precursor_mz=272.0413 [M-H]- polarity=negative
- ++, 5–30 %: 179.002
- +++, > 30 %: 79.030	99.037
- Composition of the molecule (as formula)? C11H10ClF2N3O
- Functional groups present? benzene ring, aryl chloride
- Best-matching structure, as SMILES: CC(F)(F)CNc1nnc(-c2cccc(Cl)c2)o1
- Common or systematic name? 5-(3-chlorophenyl)-N-(2,2-difluoropropyl)-1,3,4-oxadiazol-2-amine
- Instrument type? Bruker timsTOF Pro 2
- Which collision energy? 60 eV
- CCS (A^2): 159.4
